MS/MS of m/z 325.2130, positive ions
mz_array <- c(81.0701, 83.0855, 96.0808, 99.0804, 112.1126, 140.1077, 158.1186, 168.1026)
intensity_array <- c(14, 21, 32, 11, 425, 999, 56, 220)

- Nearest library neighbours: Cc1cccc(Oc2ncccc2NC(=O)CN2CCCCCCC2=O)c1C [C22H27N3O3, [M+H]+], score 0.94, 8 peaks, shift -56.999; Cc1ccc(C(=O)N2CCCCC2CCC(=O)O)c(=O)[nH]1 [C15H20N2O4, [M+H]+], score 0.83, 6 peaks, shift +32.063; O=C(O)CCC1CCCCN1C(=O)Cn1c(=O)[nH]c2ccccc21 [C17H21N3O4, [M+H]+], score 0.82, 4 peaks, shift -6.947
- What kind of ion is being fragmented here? [M+H]+
- Neutral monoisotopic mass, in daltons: 324.2049
- Which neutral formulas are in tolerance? C17H34ClFS (+1.1 ppm), C17H28N2O4 (+2.5 ppm), C17H28F4O (-5.9 ppm), C22H28O2 (-9.9 ppm); 22 CHNOPSFCl formulas within 10 ppm
- Best-fit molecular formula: C17H28N2O4
- Main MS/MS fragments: 168.1026 C9H14NO2+; 140.1077 C8H14NO+; 112.1126 C7H14N+
- What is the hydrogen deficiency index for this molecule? 5
- What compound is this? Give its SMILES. O=C(O)CCC1CCCCN1C(=O)CN1CCCCCCC1=O
- Molecule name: 3-{1-[2-(2-oxoazocan-1-yl)acetyl]piperidin-2-yl}propanoic acid
- Which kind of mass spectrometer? Bruker timsTOF Pro 2
- Energy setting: 40 eV
- CCS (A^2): 173.8
